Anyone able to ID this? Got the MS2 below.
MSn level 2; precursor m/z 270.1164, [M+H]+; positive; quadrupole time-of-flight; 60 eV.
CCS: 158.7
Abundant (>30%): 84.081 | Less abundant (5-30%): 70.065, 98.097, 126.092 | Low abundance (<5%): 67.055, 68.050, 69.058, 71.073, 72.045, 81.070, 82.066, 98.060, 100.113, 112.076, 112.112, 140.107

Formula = C13H19NO3S
Smiles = CC1CCN(C(=O)CS(=O)c2ccoc2C)CC1
